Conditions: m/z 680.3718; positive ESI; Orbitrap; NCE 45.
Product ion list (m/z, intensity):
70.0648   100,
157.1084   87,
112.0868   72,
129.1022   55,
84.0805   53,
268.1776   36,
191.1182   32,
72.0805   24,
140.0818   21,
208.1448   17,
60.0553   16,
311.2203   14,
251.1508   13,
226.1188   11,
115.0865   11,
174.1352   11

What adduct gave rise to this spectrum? [M+H]+. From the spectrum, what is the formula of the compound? C30H49N9O9. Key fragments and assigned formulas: 157.1084 C6H13N4O+, 112.0868 C5H10N3+, 70.0648 C4H8N+. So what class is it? Amino acids, peptides, and analogues. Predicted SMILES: CC(C)C(NC(=O)C(CC(=O)O)NC(=O)C(CCCCN)NC(=O)C(N)CCCN=C(N)N)C(=O)NC(Cc1ccc(O)cc1)C(=O)O. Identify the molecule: Thymopentin.
